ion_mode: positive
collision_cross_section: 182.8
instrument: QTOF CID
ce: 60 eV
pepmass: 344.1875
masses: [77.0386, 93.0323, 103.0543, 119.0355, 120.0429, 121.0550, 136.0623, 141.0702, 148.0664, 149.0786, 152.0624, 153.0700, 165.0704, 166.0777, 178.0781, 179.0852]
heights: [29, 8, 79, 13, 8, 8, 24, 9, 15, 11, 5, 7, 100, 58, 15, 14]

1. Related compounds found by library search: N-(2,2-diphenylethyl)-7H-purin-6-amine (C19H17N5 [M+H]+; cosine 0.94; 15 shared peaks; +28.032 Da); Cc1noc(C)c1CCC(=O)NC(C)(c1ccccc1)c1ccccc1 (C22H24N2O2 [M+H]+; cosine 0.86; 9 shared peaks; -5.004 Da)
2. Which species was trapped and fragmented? [M+H]+
3. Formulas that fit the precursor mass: C18H30FNS2 (-0.4 ppm), C21H21N5 (+1.5 ppm), C13H22F5N5 (+2.0 ppm), C13H31ClN3O3P (+3.1 ppm), C20H25NO4 (+5.4 ppm); 37 CHNOPSFCl formulas within 10 ppm
4. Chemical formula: C21H21N5
5. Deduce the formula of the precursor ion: C21H22N5+
6. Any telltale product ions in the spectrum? 136.0623 = protonated adenine, 77.0386 = phenyl
7. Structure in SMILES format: CCn1cnc2c(NCC(c3ccccc3)c3ccccc3)ncnc21
